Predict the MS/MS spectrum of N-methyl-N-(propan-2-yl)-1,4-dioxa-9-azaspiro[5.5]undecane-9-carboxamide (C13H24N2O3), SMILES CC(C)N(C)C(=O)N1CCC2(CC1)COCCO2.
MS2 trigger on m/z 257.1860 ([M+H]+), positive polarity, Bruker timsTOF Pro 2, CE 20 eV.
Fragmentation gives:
96.081 <0.12> 100.076 <1.00> 122.060 <0.04> 140.071 <0.10> 142.087 <0.05> 153.103 <0.03> 156.102 <0.03> 184.097 <0.66> 195.149 <0.21> 257.187 <0.78>
Ion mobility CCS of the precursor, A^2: 156.8
